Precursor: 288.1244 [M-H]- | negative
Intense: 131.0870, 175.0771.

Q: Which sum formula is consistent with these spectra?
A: C16H19NO4
Q: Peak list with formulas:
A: 175.0771 C11H11O2-, 131.0870 C10H11-
Q: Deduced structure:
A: O=C(O)C1COCCN1C(=O)c1ccc2c(c1)CCCC2
Q: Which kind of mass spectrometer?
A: Bruker timsTOF Pro 2
Q: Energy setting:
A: 40 eV
Q: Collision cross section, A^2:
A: 174.8
